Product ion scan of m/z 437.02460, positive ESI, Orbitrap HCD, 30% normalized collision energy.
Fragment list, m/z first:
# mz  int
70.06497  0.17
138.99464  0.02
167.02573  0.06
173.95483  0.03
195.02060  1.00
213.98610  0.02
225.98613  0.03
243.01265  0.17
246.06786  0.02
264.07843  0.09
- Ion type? [M+H]+
- Assignment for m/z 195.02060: C10H8ClO2+
- Do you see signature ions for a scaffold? 70.06497 = pyrrolinium (proline/pyrrolidine immonium)
- Which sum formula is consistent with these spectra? C19H18BrClN2O3
- Predicted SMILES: O=C(CCC(=O)N1CCC(Oc2ccc(Br)cn2)C1)c1ccc(Cl)cc1
